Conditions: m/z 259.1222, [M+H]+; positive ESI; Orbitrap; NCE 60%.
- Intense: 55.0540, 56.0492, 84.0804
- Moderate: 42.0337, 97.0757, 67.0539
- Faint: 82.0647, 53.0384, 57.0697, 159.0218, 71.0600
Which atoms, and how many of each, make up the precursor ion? C10H19N4O2S+. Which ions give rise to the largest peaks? 97.0757 C5H9N2+, 84.0804 C5H10N+, 56.0492 C3H6N+, 55.0540 C4H7+, 42.0337 C2H4N+. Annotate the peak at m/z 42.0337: C2H4N+. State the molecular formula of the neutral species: C10H18N4O2S. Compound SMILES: Cc1c(S(=O)(=O)NC2CCNCC2)cnn1C.
